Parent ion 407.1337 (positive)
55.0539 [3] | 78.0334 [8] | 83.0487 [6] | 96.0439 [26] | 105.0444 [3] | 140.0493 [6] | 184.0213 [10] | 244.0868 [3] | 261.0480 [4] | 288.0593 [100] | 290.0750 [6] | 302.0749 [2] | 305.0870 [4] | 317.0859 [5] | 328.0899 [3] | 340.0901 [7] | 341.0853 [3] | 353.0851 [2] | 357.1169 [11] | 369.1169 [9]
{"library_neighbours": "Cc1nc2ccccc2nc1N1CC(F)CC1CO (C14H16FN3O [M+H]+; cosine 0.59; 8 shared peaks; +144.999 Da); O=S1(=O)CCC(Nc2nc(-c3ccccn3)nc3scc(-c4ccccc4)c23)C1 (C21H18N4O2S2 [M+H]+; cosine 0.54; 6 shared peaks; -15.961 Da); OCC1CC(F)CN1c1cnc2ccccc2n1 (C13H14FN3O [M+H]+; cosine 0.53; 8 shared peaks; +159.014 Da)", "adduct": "[M+H]+", "neutral_mass": "406.1264", "candidate_formulas": "C22H19FN4OS (+0.2 ppm), C23H25Cl2FO (-0.6 ppm), C12H24ClFN4O8 (-0.6 ppm), C16H24ClF5N2S (-1.1 ppm), C17H14F4N8 (-3.3 ppm); 92 CHNOPSFCl formulas within 5 ppm", "formula": "C22H19FN4OS", "fragments": "357.1169 C21H17N4S+; 288.0593 C17H10N3S+; 96.0439 C5H6NO+", "smiles": "OCC1(F)CCN(c2nc(-c3ccccn3)nc3scc(-c4ccccc4)c23)C1", "instrument": "Orbitrap ID-X", "collision_energy": "NCE 60%"}
